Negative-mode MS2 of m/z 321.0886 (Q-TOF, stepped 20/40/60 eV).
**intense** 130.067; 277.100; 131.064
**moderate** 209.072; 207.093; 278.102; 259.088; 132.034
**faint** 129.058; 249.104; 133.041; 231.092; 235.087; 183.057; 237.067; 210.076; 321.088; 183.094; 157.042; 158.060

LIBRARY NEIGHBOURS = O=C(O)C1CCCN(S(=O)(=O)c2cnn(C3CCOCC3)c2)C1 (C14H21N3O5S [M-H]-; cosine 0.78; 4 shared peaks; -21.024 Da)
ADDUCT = [M-H]-
NEUTRAL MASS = 322.0954
CANDIDATE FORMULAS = C9H16FN6O4P (+1.3 ppm), C18H14N2O4 (+1.6 ppm), C9H21F2N2O4PS (+9.6 ppm); 71 CHNOPSFCl formulas within 10 ppm
FORMULA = C18H14N2O4
NEUTRAL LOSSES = CO2 (carbon dioxide) to 277.100
SMILES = O=C(O)c1coc(C(=O)Nc2ccccc2Nc2ccccc2)c1
